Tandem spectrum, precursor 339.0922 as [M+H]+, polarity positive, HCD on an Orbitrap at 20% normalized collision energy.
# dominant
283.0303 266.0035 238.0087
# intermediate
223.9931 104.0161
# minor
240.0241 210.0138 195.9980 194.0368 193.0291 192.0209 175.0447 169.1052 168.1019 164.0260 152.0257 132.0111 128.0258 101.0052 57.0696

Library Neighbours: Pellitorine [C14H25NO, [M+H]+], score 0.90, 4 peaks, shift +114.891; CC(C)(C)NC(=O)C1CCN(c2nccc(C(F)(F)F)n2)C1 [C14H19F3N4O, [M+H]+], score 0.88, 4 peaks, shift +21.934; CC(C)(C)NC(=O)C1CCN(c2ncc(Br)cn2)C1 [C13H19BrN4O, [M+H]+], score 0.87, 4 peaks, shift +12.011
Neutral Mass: 338.0856
Candidate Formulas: C12H17F3N4S2 (+0.7 ppm), C16H19ClN2O2S (-1.9 ppm), C9H22Cl2FN4O2P (+2.3 ppm), C15H8F2N8 (+2.7 ppm), C12H22Cl2F2O4 (-4.1 ppm); 52 CHNOPSFCl formulas within 5 ppm
Formula: C16H19ClN2O2S
Neutral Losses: C4H8 (butene) to 283.0303
Diagnostic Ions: 57.0696 = butyl cation
Groups: amide; thioether; benzene ring; aryl chloride
Smiles: CC(C)(C)NC(=O)CSCc1cc(-c2ccc(Cl)cc2)no1
